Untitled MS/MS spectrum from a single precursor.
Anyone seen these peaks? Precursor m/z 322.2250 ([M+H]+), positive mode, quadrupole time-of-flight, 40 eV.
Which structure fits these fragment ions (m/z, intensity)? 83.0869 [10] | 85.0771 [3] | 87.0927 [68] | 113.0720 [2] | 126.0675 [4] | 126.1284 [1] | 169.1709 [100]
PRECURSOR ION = C16H28N5O2+
FORMULA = C16H27N5O2
GROUPS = methoxy, tertiary amine, urea, piperazine, pyrazole
SMILES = COc1nn(C)cc1NC(=O)N1CCN(C2CCCCC2)CC1
NAME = 4-cyclohexyl-N-(3-methoxy-1-methyl-1H-pyrazol-4-yl)piperazine-1-carboxamide
